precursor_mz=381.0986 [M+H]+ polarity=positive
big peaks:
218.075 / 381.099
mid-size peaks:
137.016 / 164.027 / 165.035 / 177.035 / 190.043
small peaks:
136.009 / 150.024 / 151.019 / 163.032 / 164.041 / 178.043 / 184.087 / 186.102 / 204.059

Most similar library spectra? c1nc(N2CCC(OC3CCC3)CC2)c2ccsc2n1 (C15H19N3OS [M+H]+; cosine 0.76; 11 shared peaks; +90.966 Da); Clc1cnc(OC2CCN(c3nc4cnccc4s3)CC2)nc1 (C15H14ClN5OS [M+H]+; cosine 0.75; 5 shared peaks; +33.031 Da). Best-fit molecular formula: C17H15F3N4OS. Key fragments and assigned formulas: 218.075 C11H12N3S+, 165.035 C7H7N3S+, 164.027 C7H6N3S+. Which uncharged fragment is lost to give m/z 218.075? C6H4F3NO. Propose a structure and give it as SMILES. n1c(OCC2CCN(c3nc4cnccc4s3)C2)cccc1C(F)(F)F. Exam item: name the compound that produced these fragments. 2-[(1-{[1,3]thiazolo[4,5-c]pyridin-2-yl}pyrrolidin-3-yl)methoxy]-6-(trifluoromethyl)pyridine. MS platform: Orbitrap ID-X. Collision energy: merged NCE 20/60.
